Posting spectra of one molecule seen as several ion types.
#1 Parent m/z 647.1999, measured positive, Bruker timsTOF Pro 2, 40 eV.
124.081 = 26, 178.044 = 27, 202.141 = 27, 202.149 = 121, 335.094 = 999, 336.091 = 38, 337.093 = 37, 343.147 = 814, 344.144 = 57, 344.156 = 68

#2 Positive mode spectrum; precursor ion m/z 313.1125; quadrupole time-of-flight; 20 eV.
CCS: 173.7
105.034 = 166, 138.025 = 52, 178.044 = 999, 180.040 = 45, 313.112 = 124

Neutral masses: 312.1053 from 647.1999 as [2M+Na]+, 312.1052 from 313.1125 as [M+H]+.
- What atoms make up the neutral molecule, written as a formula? C16H16N4OS
- Key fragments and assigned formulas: from the [M+H]+ precursor, 178.044 C8H8N3S+, 138.025 C6H6N2S+, 105.034 C7H5O+
- What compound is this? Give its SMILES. CN(Cc1nc(-c2cnn(C)c2)cs1)C(=O)c1ccccc1
